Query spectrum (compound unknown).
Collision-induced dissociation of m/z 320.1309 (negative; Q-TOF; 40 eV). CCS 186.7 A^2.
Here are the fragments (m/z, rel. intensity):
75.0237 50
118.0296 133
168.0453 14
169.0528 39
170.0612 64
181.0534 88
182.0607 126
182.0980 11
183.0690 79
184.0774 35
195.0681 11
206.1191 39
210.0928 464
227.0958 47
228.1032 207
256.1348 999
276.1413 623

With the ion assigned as [M-H]-, the free molecule has mass 320.1309 + 1.0073 = 321.1382.
The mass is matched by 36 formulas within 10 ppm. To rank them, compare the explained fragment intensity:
C17H20FNO4 +1.7 ppm, 100%
C20H19NO3 +5.2 ppm, 100%
C17H23NO3S -5.3 ppm, 100%
C10H17F2N7O3 +6.5 ppm, 100%
C14H20N5O2P +8.5 ppm, 100%
NOTE: C17H20FNO4 and C20H19NO3 tie on coverage -> reporting C17H20FNO4 (+1.7 ppm, RDBE 8)
The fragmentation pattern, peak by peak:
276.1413 C16H19FNO2-, loss of carbon dioxide (CO2)
256.1348 C16H18NO2-, loss of CHFO2
228.1032 C14H14NO2-, loss of C3H5FO2
210.0928 C14H12NO-, loss of C3H7FO3
118.0296 C7H4NO-, loss of C10H15FO3
Proposed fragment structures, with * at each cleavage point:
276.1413 *c1ccc(C(=O)N2C3CCC2CC(OCC)C3)c(F)c1
256.1348 *c1ccc(C(=O)N2C3CCC2CC(OCC)C3)c(*)c1
In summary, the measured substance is CCOC1CC2CCC(C1)N2C(=O)c1ccc(C(=O)O)cc1F, of composition C17H20FNO4.
